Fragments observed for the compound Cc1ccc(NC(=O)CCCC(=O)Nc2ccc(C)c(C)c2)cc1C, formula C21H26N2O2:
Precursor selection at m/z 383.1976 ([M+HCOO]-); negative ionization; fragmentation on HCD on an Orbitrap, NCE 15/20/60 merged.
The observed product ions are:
41.0029 5 C2HO-
44.9978 12
69.0342 14 C4H5O-
120.0817 38 C8H10N-
174.0924 19 C11H12NO-
216.1022 11 C13H14NO2-
337.1914 100 C21H25N2O2-
